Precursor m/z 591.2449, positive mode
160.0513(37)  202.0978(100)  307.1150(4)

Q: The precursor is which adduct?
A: [2M+Na]+
Q: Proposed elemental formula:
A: C15H16N4O2
Q: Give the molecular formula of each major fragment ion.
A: 202.0978 C11H12N3O+; 160.0513 C8H6N3O+
Q: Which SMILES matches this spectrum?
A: c12ccccc1n(CCC)c(NC(=O)c1cc(C)on1)n2
Q: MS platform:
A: Bruker timsTOF Pro 2
Q: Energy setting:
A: 60 eV
Q: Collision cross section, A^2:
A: 258.4
